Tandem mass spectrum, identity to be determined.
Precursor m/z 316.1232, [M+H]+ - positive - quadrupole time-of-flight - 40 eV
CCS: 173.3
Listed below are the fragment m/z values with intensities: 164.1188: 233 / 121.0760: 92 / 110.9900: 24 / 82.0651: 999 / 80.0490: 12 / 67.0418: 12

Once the [M+H]+ adduct is accounted for, M = 316.1232 - 1.0073 = 315.1159 Da.
Mass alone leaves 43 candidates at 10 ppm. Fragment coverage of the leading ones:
C15H17N5OS +1.7 ppm, 100%
C12H15F2N5O3 +5.2 ppm, 100%
C10H17F4N5S +5.9 ppm, 100%
Fragment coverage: C15H17N5OS equals C12H15F2N5O3. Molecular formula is C15H17N5OS (+1.7 ppm, RDBE 10).
Reading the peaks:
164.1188 C9H14N3+, loss of C6H4N2OS
121.0760 C7H9N2+, loss of C8H9N3OS
82.0651 C5H8N+, loss of C10H10N4OS
So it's Cc1cnn(C2CN(C(C)c3nnc(-c4cccs4)o3)C2)c1, which fits C15H17N5OS.
